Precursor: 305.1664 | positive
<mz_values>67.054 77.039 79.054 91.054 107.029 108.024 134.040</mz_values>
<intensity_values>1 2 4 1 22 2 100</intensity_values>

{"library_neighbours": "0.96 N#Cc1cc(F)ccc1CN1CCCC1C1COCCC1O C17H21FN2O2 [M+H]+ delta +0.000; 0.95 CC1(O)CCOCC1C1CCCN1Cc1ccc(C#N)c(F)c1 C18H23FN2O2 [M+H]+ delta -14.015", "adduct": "[M+H]+", "neutral_mass": "304.1587", "formula": "C17H21FN2O2", "fragments": "134.040 C8H5FN+; 107.029 C7H4F+; 79.054 C6H7+", "diagnostic_ions": "77.039 = phenyl", "smiles": "N#Cc1ccc(F)c(CN2CCCC2C2COCCC2O)c1", "instrument": "Bruker timsTOF Pro 2", "collision_energy": "60 eV", "ccs": "170.2"}
